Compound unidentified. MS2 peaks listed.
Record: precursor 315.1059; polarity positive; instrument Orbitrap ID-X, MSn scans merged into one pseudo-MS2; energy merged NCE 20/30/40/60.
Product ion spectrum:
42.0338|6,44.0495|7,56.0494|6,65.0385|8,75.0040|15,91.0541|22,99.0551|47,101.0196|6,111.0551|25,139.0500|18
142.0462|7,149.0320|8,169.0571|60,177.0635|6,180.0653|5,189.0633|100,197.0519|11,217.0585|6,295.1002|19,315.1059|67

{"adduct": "[M+H]+", "formula": "C13H13F3N4O2", "smiles": "Cc1cc(NC(=O)Cn2nc(C(F)(F)F)cc2C2CC2)no1", "name": "2-[5-cyclopropyl-3-(trifluoromethyl)-1H-pyrazol-1-yl]-N-(5-methyl-3-isoxazolyl)acetamide"}
